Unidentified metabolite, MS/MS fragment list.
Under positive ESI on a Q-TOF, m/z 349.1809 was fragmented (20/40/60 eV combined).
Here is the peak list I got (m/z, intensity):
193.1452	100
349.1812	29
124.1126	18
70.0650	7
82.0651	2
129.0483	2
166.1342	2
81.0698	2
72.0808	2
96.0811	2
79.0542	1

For [M+H]+ the neutral molecule weighs 349.1809 - 1.0073 = 348.1736.
Candidates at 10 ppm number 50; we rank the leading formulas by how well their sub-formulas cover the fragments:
C17H30Cl2N2O +0.3 ppm, 100%
C16H24N6OS +1.1 ppm, 100%
C13H22F2N6O3 +4.2 ppm, 100%
Fragment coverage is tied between C16H24N6OS and C17H30Cl2N2O; the assignment is C16H24N6OS (+1.1 ppm, RDBE 8).
What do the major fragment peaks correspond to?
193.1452 C10H17N4+, loss of C6H8N2OS
124.1126 C8H14N+, loss of C8H11N5OS
70.0650 C4H8N+, loss of C12H17N5OS
Possible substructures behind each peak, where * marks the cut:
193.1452 *C(C)N1CCCC(Cn2cncn2)C1
124.1126 *CC1CCCN(C(*)C)C1
Note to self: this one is Cc1nc(NC(=O)C(C)N2CCCC(Cn3cncn3)C2)sc1C, C16H24N6OS.
